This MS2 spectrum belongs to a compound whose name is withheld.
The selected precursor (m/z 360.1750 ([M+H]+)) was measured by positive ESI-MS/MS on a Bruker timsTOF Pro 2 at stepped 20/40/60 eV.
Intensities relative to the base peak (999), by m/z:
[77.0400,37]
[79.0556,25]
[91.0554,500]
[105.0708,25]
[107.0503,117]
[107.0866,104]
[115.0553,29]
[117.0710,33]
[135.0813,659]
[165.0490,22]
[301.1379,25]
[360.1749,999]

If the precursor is [M+H]+, then M = 360.1750 - 1.0073 = 359.1677 Da.
63 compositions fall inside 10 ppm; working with C19H25N3O2S (+2.7 ppm; RDBE 9).
Taking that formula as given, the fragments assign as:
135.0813 C9H11O+, loss of C10H15N3OS
107.0866 C8H11+, loss of C11H15N3O2S
107.0503 C7H7O+, loss of C12H19N3OS
91.0554 C7H7+, loss of C12H19N3O2S; benzyl/tropylium
77.0400 C6H5+, loss of C13H21N3O2S; phenyl
Putative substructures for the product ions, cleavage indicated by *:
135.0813 *Cc1ccccc1OCC
91.0554 *Cc1ccccc1*
77.0400 *c1ccccc1*
Result: N-{1-[(2-ethoxyphenyl)methyl]-3-(4-methyl-1,3-thiazol-2-yl)pyrrolidin-3-yl}acetamide | C19H25N3O2S | CCOc1ccccc1CN1CCC(NC(C)=O)(c2nc(C)cs2)C1
